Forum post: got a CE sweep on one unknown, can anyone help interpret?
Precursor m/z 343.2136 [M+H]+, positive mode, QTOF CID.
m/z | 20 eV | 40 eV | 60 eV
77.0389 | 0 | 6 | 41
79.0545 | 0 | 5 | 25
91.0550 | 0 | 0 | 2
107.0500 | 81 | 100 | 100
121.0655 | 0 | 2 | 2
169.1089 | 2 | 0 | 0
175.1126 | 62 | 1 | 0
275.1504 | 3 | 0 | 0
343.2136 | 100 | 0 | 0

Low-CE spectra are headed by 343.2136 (C19H27N4O2+); high-CE spectra are headed by 107.0500 (C7H7O+).
Q: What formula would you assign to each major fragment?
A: 175.1126 C12H15O+; 107.0500 C7H7O+; 79.0545 C6H7+; 77.0389 C6H5+
Q: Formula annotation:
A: C19H26N4O2
Q: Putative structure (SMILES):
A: OC1(Cn2ccnn2)CCN(Cc2ccccc2OC2CCCC2)C1
